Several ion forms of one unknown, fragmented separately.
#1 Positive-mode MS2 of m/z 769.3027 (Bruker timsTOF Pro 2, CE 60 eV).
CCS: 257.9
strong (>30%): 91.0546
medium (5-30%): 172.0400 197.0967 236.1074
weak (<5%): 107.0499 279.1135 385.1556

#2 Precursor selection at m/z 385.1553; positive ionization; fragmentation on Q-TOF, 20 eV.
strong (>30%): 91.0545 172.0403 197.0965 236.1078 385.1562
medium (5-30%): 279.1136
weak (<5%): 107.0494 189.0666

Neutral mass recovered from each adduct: 384.1477 from 769.3027 as [2M+H]+; 384.1480 from 385.1553 as [M+H]+.
Question: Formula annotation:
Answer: C24H20N2O3
Question: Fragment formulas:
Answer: from the [2M+H]+ precursor, 279.1135 C17H15N2O2+; 197.0967 C14H13O+; 172.0400 C10H6NO2+; 91.0546 C7H7+
Question: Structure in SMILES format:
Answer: O=C(NCc1ccc(OCc2ccccc2)cc1)c1c[nH]c(=O)c2ccccc12
